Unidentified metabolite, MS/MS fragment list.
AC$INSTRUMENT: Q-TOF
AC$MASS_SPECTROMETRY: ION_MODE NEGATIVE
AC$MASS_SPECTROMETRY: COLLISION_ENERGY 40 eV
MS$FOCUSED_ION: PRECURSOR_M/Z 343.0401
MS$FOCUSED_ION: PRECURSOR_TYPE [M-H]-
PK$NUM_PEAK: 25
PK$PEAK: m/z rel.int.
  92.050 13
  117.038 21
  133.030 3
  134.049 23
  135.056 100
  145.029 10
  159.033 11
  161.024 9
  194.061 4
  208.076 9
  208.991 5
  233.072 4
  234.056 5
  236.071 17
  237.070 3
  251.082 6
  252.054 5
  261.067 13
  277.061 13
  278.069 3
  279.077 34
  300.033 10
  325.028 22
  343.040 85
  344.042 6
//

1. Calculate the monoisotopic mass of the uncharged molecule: 344.0467
2. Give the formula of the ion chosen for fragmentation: C16H11N2O5S-
3. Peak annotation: 325.028 C16H9N2O4S-, 300.033 C15H10NO4S-, 208.991 C9H5O4S-, 145.029 C9H5O2-, 135.056 C7H7N2O-, 134.049 C7H6N2O-, 92.050 C6H6N-
4. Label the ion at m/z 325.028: C16H9N2O4S-
5. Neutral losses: H2O (water) to 325.028, CHNO (isocyanic acid) to 300.033
6. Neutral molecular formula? C16H12N2O5S
7. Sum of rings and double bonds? 12
8. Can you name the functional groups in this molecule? amide; aniline nitrogen; sulfonamide; benzene ring
9. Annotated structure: NC(=O)c1ccc(NS(=O)(=O)c2ccc3oc(=O)ccc3c2)cc1
